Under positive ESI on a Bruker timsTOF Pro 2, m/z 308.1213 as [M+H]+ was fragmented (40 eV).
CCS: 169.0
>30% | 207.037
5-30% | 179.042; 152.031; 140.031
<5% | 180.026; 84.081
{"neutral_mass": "307.1132", "precursor_ion": "C15H16F2N3O2+", "fragments": "207.037 C10H5F2N2O+, 179.042 C9H5F2N2+, 84.081 C5H10N+", "formula": "C15H15F2N3O2", "rdbe": "9", "groups": "amide; alcohol; benzene ring; pyrrolidine; pyrazole; aryl fluoride", "name": "{1-[1-(2,4-difluorophenyl)-1H-pyrazole-4-carbonyl]pyrrolidin-2-yl}methanol", "smiles": "O=C(c1cnn(-c2ccc(F)cc2F)c1)N1CCCC1CO"}
